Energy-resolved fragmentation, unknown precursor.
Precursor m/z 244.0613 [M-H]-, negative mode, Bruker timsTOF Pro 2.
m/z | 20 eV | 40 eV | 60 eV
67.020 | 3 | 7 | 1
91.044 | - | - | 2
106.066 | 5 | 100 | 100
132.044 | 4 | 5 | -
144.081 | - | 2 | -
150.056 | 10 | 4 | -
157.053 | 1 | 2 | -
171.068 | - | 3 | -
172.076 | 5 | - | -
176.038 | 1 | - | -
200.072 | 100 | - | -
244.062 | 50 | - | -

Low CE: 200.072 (C12H10NO2-) most intense. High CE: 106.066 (C7H8N-) most intense.
1. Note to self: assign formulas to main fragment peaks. 200.072 C12H10NO2-, 106.066 C7H8N-
2. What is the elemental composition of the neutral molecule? C13H11NO4
3. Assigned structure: Cc1cc(NC(=O)c2ccoc2)ccc1C(=O)O
4. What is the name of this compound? 4-(furan-3-amido)-2-methylbenzoic acid
